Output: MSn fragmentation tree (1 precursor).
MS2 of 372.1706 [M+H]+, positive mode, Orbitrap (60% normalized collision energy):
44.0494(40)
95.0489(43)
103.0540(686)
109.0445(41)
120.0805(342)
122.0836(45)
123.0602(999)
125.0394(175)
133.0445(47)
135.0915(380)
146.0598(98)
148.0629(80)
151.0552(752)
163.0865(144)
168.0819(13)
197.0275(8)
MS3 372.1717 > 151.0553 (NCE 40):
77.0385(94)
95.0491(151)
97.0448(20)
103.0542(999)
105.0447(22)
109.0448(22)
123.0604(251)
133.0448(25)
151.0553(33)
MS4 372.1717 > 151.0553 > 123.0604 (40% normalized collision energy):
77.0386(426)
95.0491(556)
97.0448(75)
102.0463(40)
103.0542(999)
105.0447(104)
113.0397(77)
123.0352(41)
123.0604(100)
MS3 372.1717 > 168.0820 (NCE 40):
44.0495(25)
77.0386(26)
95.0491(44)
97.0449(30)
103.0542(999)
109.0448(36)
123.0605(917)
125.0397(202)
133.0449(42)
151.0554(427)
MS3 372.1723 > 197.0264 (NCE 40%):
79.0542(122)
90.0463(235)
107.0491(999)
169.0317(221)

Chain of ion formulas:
C20H23FN3O3+ -(C11H15N3O2)-> C9H8FO+ -(CO)-> C8H8F+
C20H23FN3O3+ -(C11H12N2O2)-> C9H11FNO+
1. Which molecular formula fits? C20H22FN3O3
2. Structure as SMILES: C1Oc2ccc(F)cc2CC1NC(=O)Nc1cc(C)c(NC(C)=O)c(C)c1
